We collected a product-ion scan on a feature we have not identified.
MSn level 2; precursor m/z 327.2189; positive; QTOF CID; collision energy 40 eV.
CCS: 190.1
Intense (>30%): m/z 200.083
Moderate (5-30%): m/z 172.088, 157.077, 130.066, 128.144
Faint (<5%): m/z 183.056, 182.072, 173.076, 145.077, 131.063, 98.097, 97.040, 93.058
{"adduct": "[M+H]+", "formula": "C19H26N4O", "smiles": "CCC1CCCN(C(=O)Nc2cn(-c3ccccc3)nc2C)CC1", "name": "4-ethyl-N-(3-methyl-1-phenyl-1H-pyrazol-4-yl)azepane-1-carboxamide"}
